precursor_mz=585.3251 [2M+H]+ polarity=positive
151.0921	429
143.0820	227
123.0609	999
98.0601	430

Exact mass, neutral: 292.1587. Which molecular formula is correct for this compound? C16H21FN2O2. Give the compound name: (2R)-N-[(1R)-1-(3-fluoro-4-methylphenyl)propyl]-6-oxopiperidine-2-carboxamide. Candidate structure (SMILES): CCC(NC(=O)C1CCCC(=O)N1)c1ccc(C)c(F)c1. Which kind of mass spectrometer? Bruker timsTOF Pro 2. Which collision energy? 60 eV. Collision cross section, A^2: 227.9.
